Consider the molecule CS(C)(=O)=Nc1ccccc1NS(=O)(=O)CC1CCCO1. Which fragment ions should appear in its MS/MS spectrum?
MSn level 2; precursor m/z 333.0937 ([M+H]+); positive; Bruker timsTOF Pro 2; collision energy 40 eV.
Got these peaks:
Mass: 79.0212,79.0419,80.0496,84.0810,105.0451,106.0529,107.0605,108.0685,121.0768,125.0159,127.0130,147.0116,151.0329,154.0205,169.0432,184.0673
height: 5,7,5,6,9,100,39,26,8,70,29,5,5,7,10,40
assignment: C2H7OS+,-,-,-,-,-,-,-,-,-,-,C5H7O3S+,C7H7N2S+,-,C7H9N2OS+,C8H12N2OS+
